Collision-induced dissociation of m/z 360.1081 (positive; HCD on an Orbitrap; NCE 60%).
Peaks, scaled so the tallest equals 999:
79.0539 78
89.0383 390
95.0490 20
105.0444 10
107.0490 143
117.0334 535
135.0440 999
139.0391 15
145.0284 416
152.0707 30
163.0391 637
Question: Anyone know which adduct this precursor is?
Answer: [M+H]+
Question: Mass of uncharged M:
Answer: 359.1005
Question: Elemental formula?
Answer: C18H17NO7
Question: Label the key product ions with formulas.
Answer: 163.0391 C9H7O3+, 145.0284 C9H5O2+, 135.0440 C8H7O2+, 117.0334 C8H5O+, 107.0490 C7H7O+, 89.0383 C7H5+, 79.0539 C6H7+
Question: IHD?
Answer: 11
